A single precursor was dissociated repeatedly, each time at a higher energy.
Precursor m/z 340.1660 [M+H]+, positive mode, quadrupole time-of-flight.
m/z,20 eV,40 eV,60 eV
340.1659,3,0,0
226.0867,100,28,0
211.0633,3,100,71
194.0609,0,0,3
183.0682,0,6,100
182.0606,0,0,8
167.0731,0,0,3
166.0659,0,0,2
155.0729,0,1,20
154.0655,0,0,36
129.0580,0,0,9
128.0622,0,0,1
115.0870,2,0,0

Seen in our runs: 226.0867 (C14H12NO2+) tops the low-energy scan, 183.0682 (C12H9NO+) tops the high-energy scan.
Question: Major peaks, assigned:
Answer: 226.0867 C14H12NO2+, 211.0633 C13H9NO2+, 183.0682 C12H9NO+, 155.0729 C11H9N+, 154.0655 C11H8N+
Question: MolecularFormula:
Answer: C19H21N3O3
Question: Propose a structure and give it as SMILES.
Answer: COc1ccccc1Nc1ccccc1C(=O)N1CCC(C(N)=O)C1
